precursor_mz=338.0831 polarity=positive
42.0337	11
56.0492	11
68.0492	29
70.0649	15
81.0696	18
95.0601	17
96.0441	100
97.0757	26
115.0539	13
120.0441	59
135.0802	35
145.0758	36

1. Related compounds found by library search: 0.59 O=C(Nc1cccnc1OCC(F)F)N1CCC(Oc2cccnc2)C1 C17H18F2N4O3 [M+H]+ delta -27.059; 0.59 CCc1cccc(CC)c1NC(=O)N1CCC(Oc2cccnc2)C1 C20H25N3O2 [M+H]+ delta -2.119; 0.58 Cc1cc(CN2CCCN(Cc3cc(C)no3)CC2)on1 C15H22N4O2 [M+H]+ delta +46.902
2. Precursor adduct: [M+H]+
3. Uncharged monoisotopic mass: 337.0766
4. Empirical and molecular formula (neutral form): C11H19N3O5S2
5. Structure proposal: Cc1cc(CS(=O)(=O)N2CCN(S(C)(=O)=O)C(C)C2)on1
6. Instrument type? Orbitrap ID-X
7. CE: 60% (normalized)
